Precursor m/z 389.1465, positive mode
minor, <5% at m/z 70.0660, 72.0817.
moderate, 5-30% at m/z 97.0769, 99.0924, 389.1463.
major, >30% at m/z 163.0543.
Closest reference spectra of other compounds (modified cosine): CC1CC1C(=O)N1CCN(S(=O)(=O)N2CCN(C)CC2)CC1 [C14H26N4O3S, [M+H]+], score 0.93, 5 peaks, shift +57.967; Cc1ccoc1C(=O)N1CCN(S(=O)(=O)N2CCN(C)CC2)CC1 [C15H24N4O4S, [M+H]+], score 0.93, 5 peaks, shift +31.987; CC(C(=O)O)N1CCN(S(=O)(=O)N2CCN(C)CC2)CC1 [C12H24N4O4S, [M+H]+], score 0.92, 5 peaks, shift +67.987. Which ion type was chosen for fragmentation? [M+H]+. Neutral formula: C16H22F2N4O3S. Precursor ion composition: C16H23F2N4O3S+. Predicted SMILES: CN1CCN(S(=O)(=O)N2CCN(C(=O)c3cc(F)ccc3F)CC2)CC1. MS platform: Bruker timsTOF Pro 2. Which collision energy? stepped 20/40/60 eV. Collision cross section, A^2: 179.3.
